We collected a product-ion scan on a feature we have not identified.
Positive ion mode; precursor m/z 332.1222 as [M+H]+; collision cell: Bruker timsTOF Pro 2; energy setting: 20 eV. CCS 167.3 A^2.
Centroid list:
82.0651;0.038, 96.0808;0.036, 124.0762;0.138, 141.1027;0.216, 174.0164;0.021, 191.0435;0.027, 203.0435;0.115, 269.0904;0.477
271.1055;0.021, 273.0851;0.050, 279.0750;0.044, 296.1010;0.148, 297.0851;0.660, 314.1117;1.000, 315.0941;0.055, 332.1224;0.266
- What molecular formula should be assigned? C14H16F3N3O3
- Structure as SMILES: NC(=O)CC1(O)CCCN(C(=O)c2cccc(C(F)(F)F)n2)C1
